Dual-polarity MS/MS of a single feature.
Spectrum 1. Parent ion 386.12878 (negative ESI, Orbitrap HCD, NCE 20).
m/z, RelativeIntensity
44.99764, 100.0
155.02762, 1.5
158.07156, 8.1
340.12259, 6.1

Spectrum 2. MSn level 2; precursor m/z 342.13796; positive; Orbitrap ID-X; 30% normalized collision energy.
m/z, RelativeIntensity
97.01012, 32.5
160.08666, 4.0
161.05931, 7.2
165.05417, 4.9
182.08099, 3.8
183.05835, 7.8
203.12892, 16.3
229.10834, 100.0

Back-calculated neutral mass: 341.1306 from 386.12878 as [M+HCOO]-; 341.1307 from 342.13796 as [M+H]+.
Candidate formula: C17H19N5OS
Identify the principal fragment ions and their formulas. from the [M+H]+ precursor, 229.10834 C12H13N4O+, 203.12892 C11H15N4+, 183.05835 C8H11N2OS+, 160.08666 C9H10N3+, 97.01012 C5H5S+
Resolved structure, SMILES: Cc1cc(-c2cccnc2)nn1CCNC(=O)NCc1cccs1
